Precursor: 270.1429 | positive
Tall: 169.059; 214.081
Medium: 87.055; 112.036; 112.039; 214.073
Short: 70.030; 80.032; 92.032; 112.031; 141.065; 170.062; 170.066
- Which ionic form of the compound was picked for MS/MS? [M+H]+
- What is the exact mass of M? 269.1351
- Which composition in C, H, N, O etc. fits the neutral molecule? C10H18F3N3O2
- What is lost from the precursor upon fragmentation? C4H8 (butene) to 214.081
- Annotated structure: N(CC(F)(F)F)C(=O)CN(CC(N)=O)C(C)(C)C
- Instrument: Bruker timsTOF Pro 2
- Collision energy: 20/40/60 eV combined
- Collision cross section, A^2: 156.8
